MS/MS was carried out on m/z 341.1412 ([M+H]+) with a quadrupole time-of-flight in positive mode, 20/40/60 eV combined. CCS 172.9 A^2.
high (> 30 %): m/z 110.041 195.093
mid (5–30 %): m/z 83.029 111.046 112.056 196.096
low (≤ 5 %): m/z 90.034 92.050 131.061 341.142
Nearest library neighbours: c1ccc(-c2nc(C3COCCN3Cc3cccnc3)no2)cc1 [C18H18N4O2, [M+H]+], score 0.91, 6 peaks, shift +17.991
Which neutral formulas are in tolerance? C18H17FN4O2 (+1.1 ppm), C11H25N4O4PS (+1.5 ppm), C13H20F4N4S (-1.6 ppm); 59 CHNOPSFCl formulas within 10 ppm
Which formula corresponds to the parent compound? C18H17FN4O2
Annotated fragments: 195.093 C10H12FN2O+, 112.056 C6H7FN+, 110.041 C6H5FN+
Deduced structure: Fc1cncc(CN2CCOCC2c2nc(-c3ccccc3)no2)c1
